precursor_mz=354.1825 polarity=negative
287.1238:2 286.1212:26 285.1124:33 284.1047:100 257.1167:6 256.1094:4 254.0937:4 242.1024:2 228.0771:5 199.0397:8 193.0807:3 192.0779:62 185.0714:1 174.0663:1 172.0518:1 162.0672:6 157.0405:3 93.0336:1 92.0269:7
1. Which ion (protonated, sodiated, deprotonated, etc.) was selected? [M-H]-
2. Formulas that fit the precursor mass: C20H25N3O3 (+0.5 ppm), C15H34ClN3S2 (+4.2 ppm), C10H26FN9O2S (-4.6 ppm), C14H27F2N3O5 (-5.9 ppm); 43 CHNOPSFCl formulas within 10 ppm
3. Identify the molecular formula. C20H25N3O3
4. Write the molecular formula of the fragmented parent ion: C20H24N3O3-
5. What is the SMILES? CC(C)=CCOc1cccc(C(=O)Nc2cc(C3CCOCC3)[nH]n2)c1
6. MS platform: Bruker timsTOF Pro 2
7. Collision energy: 40 eV
8. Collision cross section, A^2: 200.3
